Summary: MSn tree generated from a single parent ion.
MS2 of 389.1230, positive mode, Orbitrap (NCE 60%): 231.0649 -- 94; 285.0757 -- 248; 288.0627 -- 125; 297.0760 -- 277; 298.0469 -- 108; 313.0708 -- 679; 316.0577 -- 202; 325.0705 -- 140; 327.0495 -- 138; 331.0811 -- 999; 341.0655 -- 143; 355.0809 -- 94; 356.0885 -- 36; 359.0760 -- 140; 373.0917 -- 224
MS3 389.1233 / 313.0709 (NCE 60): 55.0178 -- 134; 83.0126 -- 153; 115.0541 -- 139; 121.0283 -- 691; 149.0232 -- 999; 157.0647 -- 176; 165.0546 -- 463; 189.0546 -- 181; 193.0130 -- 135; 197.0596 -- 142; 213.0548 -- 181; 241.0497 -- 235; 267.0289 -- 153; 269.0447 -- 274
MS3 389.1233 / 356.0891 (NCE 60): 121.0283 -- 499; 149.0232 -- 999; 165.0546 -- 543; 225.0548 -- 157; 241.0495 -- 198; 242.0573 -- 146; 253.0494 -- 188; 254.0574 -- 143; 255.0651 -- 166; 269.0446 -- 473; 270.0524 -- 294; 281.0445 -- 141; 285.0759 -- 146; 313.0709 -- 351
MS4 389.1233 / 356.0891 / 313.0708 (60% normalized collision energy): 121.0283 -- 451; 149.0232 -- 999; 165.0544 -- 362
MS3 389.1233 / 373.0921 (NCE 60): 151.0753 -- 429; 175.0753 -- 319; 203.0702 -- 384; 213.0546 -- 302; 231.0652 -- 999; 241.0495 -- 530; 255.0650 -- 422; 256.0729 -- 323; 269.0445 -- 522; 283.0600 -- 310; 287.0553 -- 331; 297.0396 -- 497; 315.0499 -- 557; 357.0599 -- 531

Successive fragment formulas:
C20H21O8+, minus C3H8O2 gives C17H13O6+
C20H21O8+, minus CH5O gives C19H16O7+, minus C2H3O gives C17H13O6+
C20H21O8+, minus CH4 gives C19H17O8+
adduct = [M+H]+
formula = C20H20O8
np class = Shikimates and Phenylpropanoids > Flavonoids > Flavonols
smiles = COc1ccc(-c2oc3cc(OC)c(OC)c(O)c3c(=O)c2OC)cc1OC
name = Artemetin
